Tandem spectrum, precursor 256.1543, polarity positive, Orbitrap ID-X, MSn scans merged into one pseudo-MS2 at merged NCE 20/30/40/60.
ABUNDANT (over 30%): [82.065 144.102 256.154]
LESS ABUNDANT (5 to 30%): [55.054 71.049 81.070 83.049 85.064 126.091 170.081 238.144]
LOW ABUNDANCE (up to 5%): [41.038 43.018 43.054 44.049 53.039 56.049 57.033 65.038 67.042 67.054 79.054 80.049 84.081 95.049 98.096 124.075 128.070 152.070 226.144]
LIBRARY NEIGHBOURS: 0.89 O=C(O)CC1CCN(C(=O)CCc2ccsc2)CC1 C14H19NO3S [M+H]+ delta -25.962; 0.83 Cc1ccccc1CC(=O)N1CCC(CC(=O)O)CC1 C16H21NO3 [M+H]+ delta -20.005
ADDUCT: [M+H]+
CANDIDATE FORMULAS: C13H21NO4 (-0.1 ppm), C11H23F2NOS (+0.7 ppm), C8H22ClN5O2 (+3.2 ppm), C7H22N5O3P (+3.9 ppm), C10H22FNO5 (-4.6 ppm)
FORMULA: C13H21NO4
PRECURSOR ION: C13H22NO4+
SMILES: O=C(O)CC1CCN(C(=O)CC2CCCO2)CC1
